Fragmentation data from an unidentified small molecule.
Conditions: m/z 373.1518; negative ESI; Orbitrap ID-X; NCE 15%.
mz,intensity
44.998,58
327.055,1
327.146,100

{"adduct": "[M+HCOO]-", "formula": "C17H20N4O3", "smiles": "CC(C)Oc1ccc(C(=O)NCCNC(=O)c2cnccn2)cc1"}
